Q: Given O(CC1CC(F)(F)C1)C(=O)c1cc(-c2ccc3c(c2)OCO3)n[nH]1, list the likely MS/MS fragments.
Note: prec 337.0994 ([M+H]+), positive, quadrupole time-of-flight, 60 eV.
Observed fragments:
[
(75.0234, 5) C6H3+
(77.0391, 11) C6H5+
(78.0342, 3)
(85.0454, 3) C5H6F+
(101.0391, 15)
(102.0341, 10)
(104.0499, 21)
(121.0290, 4) C7H5O2+
(122.0362, 3) C7H6O2+
(129.0354, 11)
(130.0307, 13)
(132.0449, 5)
(133.0291, 2)
(157.0293, 6)
(159.0447, 5)
(160.0396, 100)
(187.0508, 2)
(215.0455, 10) C11H7N2O3+
]
